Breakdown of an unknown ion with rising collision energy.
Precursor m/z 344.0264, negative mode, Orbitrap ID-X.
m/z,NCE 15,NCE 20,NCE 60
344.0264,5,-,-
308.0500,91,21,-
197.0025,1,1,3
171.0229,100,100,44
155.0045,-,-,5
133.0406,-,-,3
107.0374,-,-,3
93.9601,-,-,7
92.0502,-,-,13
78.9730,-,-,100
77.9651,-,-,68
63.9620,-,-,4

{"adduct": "[M+Cl]-", "fragments": "308.0500 C13H11FN3O3S-, 92.0502 C6H6N-, 78.9730 HNO2S-, 77.9651 NO2S-", "formula": "C13H12FN3O3S", "smiles": "NS(=O)(=O)c1ccc(NC(=O)Nc2ccc(F)cc2)cc1"}
